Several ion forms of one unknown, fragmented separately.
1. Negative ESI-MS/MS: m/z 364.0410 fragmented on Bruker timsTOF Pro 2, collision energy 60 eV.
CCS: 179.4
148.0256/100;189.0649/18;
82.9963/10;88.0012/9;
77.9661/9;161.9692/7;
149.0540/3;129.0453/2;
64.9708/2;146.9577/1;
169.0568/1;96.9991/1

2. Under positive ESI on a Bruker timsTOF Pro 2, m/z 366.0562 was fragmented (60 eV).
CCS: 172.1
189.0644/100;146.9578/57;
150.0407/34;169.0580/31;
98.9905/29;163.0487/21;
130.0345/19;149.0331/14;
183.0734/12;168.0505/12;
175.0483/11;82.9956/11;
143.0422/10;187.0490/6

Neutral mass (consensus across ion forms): 365.0483 from 364.0410 as [M-H]-, 365.0489 from 366.0562 as [M+H]+
Q: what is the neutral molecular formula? C13H14F3N3O2S2. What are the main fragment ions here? from the [M+H]+ precursor, 189.0644 C8H8F3N2+, 183.0734 C9H9F2N2+, 163.0487 C6H6F3N2+, 149.0331 C5H4F3N2+, 146.9578 C4H3O2S2+. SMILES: O=S(=O)(NCC1CCc2nc(C(F)(F)F)cn2C1)c1cccs1.
